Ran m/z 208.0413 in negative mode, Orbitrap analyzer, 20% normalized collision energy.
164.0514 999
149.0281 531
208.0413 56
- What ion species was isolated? [M-H]-
- What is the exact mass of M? 209.0488
- Which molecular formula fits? C10H8FNO3
- Assign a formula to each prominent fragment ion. 164.0514 C9H7FNO-; 149.0281 C8H4FNO-
- Neutral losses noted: CO2 (carbon dioxide) to 164.0514
- Anyone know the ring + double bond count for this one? 7
- Which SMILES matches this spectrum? COc1ccc(F)c2[nH]c(C(=O)O)cc12
